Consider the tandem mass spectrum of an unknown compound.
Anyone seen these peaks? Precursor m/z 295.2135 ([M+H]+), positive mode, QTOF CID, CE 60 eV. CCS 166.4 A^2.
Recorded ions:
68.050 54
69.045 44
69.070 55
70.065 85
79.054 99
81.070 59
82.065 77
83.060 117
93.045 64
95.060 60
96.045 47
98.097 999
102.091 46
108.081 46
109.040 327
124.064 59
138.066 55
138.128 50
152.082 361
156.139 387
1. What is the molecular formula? C15H26N4O2
2. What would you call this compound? 1-(4-{[(4-methoxypyrimidin-2-yl)(methyl)amino]methyl}piperidin-1-yl)propan-2-ol
3. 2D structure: COc1ccnc(N(C)CC2CCN(CC(C)O)CC2)n1
